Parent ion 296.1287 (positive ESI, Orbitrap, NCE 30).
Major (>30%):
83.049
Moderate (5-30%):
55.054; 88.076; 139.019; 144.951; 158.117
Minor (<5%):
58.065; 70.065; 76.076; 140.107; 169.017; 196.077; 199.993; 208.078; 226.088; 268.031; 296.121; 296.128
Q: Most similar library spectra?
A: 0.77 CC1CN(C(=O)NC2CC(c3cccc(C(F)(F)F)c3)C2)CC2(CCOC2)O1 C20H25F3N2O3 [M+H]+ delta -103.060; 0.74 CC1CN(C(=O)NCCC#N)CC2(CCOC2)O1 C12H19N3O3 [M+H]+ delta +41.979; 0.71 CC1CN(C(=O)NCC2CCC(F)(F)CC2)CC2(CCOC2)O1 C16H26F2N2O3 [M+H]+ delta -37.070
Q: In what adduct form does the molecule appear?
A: [M+H]+
Q: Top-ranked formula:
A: C15H18FNO4
Q: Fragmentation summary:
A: 158.117 C8H16NO2+; 139.019 C7H4FO2+; 88.076 C4H10NO+; 83.049 C5H7O+; 55.054 C4H7+
Q: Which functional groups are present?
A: amide; phenol; benzene ring; morpholine; aryl fluoride
Q: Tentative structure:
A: c1ccc(O)c(C(=O)N2CC(C)OC3(CCOC3)C2)c1F
